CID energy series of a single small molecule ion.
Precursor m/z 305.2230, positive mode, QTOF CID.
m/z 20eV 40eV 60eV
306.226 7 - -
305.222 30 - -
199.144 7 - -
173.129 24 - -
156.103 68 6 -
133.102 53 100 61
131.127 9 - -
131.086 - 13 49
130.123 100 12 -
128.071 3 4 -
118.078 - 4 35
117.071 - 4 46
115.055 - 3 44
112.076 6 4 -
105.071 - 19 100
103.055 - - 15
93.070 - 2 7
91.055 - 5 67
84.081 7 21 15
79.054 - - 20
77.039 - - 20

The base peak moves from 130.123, C7H16NO+, at the lowest energy to 105.071, C8H9+, at the highest.
Q: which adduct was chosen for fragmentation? [M+H]+. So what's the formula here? C18H28N2O2. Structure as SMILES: CCOCC1CCN(C(=O)NC(C)c2cc(C)ccc2C)C1. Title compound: N-[1-(2,5-dimethylphenyl)ethyl]-3-(ethoxymethyl)pyrrolidine-1-carboxamide.
